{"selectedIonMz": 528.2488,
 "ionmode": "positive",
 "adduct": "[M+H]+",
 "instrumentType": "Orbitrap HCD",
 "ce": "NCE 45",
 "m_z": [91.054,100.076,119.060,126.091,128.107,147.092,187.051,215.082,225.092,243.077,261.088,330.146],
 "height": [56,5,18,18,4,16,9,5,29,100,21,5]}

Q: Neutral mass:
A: 527.2420
Q: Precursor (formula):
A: C31H34N3O5+
Q: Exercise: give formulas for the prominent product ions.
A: 243.077 C13H11N2O3+, 225.092 C15H13O2+, 91.054 C7H7+
Q: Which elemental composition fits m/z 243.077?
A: C13H11N2O3+
Q: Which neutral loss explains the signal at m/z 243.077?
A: C18H23NO2
Q: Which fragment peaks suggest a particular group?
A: 100.076 = methylene-morpholinium; 91.054 = benzyl/tropylium
Q: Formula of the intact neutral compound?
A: C31H33N3O5
Q: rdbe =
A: 17
Q: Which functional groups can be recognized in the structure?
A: lactam, ketone, tertiary amine, benzene ring, pyridine, morpholine
Q: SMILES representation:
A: Cc1cc(C(O)=C2C(=O)C(=O)N(CCCN3CCOCC3)C2c2ccncc2)ccc1OCc1ccccc1
